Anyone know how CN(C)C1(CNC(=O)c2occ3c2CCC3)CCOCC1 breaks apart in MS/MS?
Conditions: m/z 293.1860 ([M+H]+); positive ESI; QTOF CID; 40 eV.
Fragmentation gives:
77.0388[3]|79.0544[3]|97.0650[21]|135.0446[100]|152.0712[9]|218.1182[2]
Collision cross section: 171.5
